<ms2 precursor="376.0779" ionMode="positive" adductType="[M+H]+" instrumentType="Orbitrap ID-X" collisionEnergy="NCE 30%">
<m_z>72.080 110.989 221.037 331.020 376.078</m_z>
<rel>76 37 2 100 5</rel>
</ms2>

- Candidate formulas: C12H24Cl2N3O2PS (+0.6 ppm), C17H17N3O3S2 (-1.4 ppm), C25H10FNO2 (+2.8 ppm), C11H19ClF5NO3S (+3.2 ppm), C10H23ClN5O2PS2 (-3.5 ppm); 71 CHNOPSFCl formulas within 5 ppm
- Elemental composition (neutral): C17H17N3O3S2
- What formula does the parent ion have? C17H18N3O3S2+
- Peak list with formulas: 331.020 C15H11N2O3S2+; 110.989 C5H3OS+; 72.080 C4H10N+
- Which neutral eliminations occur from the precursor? C2H7N (dimethylamine or ethylamine) to 331.020
- Structure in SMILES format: CN(C)CCN(C(=O)c1cccs1)c1nc2cc3c(cc2s1)OCO3
